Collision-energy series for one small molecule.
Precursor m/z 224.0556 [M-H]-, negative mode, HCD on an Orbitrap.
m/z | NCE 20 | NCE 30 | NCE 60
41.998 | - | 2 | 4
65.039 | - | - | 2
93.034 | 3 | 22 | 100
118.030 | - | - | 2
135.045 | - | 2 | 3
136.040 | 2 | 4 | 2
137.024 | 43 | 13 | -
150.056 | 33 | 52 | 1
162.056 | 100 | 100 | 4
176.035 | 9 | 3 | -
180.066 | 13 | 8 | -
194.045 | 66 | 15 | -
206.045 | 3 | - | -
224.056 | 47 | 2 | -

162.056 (C9H8NO2-) rules the low-energy spectrum, and 93.034 (C6H5O-) rules the high-energy one.
Q: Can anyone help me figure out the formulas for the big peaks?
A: 194.045 C9H8NO4-; 180.066 C9H10NO3-; 162.056 C9H8NO2-; 150.056 C8H8NO2-; 93.034 C6H5O-
Q: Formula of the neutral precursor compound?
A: C10H11NO5
Q: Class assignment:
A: Benzenoids > Benzene and substituted derivatives > Benzoic acids and derivatives
Q: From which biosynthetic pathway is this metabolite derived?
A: Amino acids and Peptides; Small peptides; Dipeptides
Q: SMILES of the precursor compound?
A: O=C(NC(CO)C(=O)O)c1ccccc1O
Q: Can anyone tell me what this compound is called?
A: Madurastatin B2
